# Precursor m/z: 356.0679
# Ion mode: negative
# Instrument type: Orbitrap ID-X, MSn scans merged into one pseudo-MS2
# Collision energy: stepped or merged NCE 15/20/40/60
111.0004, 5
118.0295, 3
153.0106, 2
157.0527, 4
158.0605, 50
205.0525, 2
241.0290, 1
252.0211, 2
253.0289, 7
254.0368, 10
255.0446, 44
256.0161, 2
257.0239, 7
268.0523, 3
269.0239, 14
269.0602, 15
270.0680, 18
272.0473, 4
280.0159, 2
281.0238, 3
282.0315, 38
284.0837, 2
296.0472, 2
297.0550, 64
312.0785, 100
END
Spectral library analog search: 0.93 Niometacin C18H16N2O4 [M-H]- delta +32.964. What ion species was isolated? [M-H]-. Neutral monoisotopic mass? 357.0768. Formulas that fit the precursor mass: C11H13FN7O4P (+0.3 ppm), C13H11N9O2S (-1.3 ppm), C19H16ClNO4 (-4.5 ppm); 62 CHNOPSFCl formulas within 5 ppm. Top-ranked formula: C19H16ClNO4. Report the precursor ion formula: C19H15ClNO4-. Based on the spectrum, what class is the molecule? Indoles and derivatives / Benzoylindoles. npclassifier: Alkaloids; Tryptophan alkaloids. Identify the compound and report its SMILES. OC(=O)Cc1c(C)n(C(=O)c2ccc(Cl)cc2)c2ccc(OC)cc12. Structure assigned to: indomethacin. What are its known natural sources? Penicillium purpurogenum, Penicillium chrysogenum.
